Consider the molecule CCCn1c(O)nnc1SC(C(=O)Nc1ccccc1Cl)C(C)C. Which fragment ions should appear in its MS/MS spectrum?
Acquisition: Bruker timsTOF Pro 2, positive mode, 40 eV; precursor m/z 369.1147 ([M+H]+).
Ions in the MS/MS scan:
strong (>30%): 118.008 [C2H4N3OS+] 160.055 [C5H10N3OS+] 172.055 [C6H10N3OS+] 214.101 [C9H16N3OS+]
medium (5-30%): 83.049 [C5H7O+] 126.011 [C6H5ClN+] 154.006 [C7H5ClNO+] 200.050 242.095 [C10H16N3O2S+]
CCS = 187.6
